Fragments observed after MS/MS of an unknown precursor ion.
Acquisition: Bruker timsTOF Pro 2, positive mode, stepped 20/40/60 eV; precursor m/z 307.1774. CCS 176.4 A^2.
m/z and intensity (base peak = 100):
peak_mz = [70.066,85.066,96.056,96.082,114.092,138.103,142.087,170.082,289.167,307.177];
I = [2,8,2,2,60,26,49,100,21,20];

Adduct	[M+H]+
Formula	C15H22N4O3
Smiles	C1CCCn2nc(NC(=O)CN3CCCCC(O)C3=O)cc21
